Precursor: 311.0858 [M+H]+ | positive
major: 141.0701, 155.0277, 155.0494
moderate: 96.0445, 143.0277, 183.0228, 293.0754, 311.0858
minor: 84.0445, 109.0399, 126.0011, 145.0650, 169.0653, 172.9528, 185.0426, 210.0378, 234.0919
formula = C17H14N2O2S
fragments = 293.0754 C17H13N2OS+, 155.0494 C11H7O+, 155.0277 C6H7N2OS+, 143.0277 C5H7N2OS+, 141.0701 C11H9+
smiles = Cc1cc(=O)nc(SCC(=O)c2cccc3ccccc23)[nH]1
instrument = Orbitrap ID-X
collision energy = 30% (normalized)
